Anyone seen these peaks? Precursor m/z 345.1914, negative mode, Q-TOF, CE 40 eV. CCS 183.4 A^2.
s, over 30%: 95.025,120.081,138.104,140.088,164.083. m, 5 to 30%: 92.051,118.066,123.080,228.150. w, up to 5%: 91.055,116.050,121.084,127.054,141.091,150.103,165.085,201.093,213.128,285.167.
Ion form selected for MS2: [M-H]-
Give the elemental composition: C16H25F3N4O
What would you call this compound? 1-methyl-3-[1-methyl-3-(propan-2-yl)-1H-pyrazol-4-yl]-1-[(1S,2R)-2-(trifluoromethyl)cyclohexyl]urea
Annotated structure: CC(C)c1nn(C)cc1NC(=O)N(C)C1CCCCC1C(F)(F)F
